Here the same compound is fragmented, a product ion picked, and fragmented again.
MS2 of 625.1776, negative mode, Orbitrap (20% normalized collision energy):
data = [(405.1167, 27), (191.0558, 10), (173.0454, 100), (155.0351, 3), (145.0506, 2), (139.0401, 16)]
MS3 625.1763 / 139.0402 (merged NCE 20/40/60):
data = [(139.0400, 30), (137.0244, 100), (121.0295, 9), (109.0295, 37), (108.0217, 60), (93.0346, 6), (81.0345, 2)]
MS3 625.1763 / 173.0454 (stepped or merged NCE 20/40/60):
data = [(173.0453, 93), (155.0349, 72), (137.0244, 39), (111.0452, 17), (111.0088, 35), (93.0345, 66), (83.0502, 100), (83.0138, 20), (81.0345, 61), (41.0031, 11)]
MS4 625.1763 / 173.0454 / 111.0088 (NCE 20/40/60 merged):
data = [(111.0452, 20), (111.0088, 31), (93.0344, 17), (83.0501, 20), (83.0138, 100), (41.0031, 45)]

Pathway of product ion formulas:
C28H33O16-, minus C21H26O13 gives C7H7O3-
C28H33O16-, minus C21H24O11 gives C7H9O5-, minus C2H6O2 gives C5H3O3-
1. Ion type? [M+HCOO]-
2. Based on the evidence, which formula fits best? C27H32O14
3. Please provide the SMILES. O=C(OCC1OC(Oc2ccc(O)cc2COC(=O)C2(O)C(O)CCC(O)C2O)C(O)C(O)C1O)c1ccccc1
